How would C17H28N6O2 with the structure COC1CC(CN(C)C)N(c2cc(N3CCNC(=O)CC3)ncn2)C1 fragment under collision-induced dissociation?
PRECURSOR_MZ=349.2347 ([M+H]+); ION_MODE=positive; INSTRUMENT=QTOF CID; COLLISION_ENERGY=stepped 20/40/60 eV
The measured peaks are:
175.099 = 34 C9H11N4+
180.114 = 20 C9H14N3O+
190.111 = 21 C9H12N5+
201.115 = 36 C11H13N4+
207.125 = 54 C10H15N4O+
219.126 = 32 C11H15N4O+
232.120 = 90 C11H14N5O+
248.116 = 62 C11H14N5O2+
272.152 = 66 C14H18N5O+
304.179 = 1000 C15H22N5O2+
349.237 = 746 C17H29N6O2+
Ion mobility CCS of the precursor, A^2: 185.6
